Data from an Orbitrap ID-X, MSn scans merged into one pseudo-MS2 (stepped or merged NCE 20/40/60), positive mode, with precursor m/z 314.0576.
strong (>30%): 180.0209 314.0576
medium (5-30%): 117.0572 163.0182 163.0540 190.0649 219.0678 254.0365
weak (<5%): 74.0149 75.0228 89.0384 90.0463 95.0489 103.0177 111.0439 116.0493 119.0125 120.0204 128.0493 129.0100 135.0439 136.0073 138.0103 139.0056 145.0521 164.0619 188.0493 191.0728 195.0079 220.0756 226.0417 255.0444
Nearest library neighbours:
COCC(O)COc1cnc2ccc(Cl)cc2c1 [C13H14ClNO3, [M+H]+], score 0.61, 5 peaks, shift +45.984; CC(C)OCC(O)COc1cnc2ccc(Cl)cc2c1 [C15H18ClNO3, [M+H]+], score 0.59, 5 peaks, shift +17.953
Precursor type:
[M+H]+
Predicted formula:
C17H12ClNO3
Label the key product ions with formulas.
254.0365 C15H9ClNO+, 180.0209 C9H7ClNO+, 117.0572 C8H7N+
Which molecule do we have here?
methyl 4-[(7-chloro-4-quinolinyl)oxy]benzoate
Elucidated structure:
O=C(OC)c1ccc(Oc2ccnc3cc(Cl)ccc23)cc1
